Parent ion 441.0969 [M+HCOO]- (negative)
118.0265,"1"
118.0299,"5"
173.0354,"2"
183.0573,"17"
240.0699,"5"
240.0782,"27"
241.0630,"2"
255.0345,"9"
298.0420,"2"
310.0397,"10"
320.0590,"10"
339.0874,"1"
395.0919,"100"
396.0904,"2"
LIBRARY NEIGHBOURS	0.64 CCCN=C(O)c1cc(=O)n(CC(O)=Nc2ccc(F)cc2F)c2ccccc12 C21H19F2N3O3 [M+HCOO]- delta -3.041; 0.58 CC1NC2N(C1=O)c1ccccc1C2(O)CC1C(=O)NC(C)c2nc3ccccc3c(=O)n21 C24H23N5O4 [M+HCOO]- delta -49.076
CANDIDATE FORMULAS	C20H17ClN4O3 (-0.6 ppm), C12H19Cl2FN8O2 (-1.3 ppm), C10H14F6N6O4 (+1.6 ppm), C11H10F6N10 (-1.8 ppm), C14H22F5O3PS (+10.0 ppm); 201 CHNOPSFCl formulas within 10 ppm
FORMULA	C20H17ClN4O3
SMILES	CNC(=O)C1CN(C(=O)c2ccccc2-c2nc(-c3cccc(Cl)c3)no2)C1
NAME	1-{2-[3-(3-chlorophenyl)-1,2,4-oxadiazol-5-yl]benzoyl}-N-methylazetidine-3-carboxamide
INSTRUMENT	Bruker timsTOF Pro 2
COLLISION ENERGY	20 eV
CCS	204.8
